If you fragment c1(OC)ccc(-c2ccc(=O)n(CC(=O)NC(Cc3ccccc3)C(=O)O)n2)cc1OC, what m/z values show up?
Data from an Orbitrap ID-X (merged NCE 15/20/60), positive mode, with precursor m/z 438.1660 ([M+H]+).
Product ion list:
# m/e, RA (%)
173.0598, 4
199.0504, 2
201.0659, 4
202.0737, 2
213.0662, 14
214.0740, 14
216.0662, 2
217.0865, 19
229.0612, 10
230.0689, 7
245.0917, 23
273.0866, 100
